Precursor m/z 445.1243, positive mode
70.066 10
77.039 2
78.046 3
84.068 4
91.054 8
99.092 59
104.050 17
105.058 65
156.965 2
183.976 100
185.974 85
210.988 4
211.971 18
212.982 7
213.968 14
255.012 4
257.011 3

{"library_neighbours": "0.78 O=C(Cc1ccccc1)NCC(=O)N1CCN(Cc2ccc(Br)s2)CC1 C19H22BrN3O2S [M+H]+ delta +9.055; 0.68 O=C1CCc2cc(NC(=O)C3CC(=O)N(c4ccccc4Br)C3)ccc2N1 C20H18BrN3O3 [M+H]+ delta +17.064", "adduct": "[M+H]+", "neutral_mass": "444.1161", "formula": "C21H25BrN4O2", "fragments": "211.971 C8H7BrNO+; 183.976 C7H7BrN+; 105.058 C7H7N+; 104.050 C7H6N+; 99.092 C5H11N2+", "diagnostic_ions": "91.054 = benzyl/tropylium, 77.039 = phenyl", "smiles": "Cc1ccc(Br)c(CC(=O)N2CCN(CC(=O)NCc3ccccc3)CC2)n1", "instrument": "Bruker timsTOF Pro 2", "collision_energy": "60 eV", "ccs": "198.5"}
